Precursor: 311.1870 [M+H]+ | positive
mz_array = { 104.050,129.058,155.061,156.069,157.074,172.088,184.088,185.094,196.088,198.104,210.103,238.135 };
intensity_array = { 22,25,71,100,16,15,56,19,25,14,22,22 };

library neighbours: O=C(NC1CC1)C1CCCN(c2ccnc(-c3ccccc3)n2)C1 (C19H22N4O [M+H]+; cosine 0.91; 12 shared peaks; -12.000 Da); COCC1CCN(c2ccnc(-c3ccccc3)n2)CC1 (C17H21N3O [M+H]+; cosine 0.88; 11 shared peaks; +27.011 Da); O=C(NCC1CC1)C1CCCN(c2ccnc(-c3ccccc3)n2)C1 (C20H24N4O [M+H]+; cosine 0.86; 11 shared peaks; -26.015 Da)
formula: C18H22N4O
precursor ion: C18H23N4O+
rdbe: 10
smiles: c1ccccc1-c1nccc(N2CCC(CNC(C)=O)CC2)n1
instrument: Bruker timsTOF Pro 2
collision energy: 60 eV
ccs: 178.7
